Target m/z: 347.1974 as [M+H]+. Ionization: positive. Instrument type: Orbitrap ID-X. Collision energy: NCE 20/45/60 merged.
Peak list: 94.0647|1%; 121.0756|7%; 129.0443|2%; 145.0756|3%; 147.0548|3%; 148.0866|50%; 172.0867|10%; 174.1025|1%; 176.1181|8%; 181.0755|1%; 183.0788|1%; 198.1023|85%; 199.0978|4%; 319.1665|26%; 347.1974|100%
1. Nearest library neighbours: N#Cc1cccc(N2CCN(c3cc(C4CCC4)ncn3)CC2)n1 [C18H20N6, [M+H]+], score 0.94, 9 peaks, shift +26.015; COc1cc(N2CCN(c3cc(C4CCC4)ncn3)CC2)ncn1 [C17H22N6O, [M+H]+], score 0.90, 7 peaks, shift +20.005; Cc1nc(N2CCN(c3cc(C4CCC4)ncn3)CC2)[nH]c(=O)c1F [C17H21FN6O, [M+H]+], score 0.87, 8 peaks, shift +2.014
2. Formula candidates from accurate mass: C16H27FN2O5 (-0.8 ppm), C20H22N6 (-1.4 ppm), C13H28F2N2O6 (-4.1 ppm); 21 CHNOPSFCl formulas within 5 ppm
3. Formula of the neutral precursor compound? C20H22N6
4. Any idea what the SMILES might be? c1ccc2nc(N3CCN(c4cc(C5CCC5)ncn4)CC3)cnc2c1
